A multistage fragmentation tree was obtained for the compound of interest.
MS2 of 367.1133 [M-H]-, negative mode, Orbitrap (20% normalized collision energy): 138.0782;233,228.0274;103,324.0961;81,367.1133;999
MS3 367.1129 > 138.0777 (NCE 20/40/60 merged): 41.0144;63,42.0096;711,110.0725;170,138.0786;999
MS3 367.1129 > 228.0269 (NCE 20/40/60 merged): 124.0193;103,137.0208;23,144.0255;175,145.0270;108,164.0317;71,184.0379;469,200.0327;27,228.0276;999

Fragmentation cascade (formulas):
C15H14F3N6O2- -(C10H6F3NO2)-> C5H8N5-
1. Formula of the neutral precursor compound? C15H15F3N6O2
2. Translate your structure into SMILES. O=C(NCC(=O)N1CCCC1c1nn[nH]n1)c1ccc(C(F)(F)F)cc1
